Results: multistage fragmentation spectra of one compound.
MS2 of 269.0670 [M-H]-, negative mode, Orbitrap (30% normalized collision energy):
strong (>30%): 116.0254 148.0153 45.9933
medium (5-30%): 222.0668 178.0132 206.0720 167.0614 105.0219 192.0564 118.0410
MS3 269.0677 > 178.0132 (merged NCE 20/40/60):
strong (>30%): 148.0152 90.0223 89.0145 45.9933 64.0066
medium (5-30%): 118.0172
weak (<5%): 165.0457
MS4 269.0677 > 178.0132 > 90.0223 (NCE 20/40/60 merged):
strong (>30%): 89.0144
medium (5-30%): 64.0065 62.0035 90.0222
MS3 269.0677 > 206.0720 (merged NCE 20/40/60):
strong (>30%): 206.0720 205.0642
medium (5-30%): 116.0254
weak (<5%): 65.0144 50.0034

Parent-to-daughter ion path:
C13H9N4O3- -(C7H7)-> C6H2N4O3- -(CN2O3)-> C5H2N2-
C13H9N4O3- -(HNO3)-> C13H8N3-
1. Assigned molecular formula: C13H10N4O3
2. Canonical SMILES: O=[N+]([O-])c1ccc(NCc2ccccc2)c2nonc12
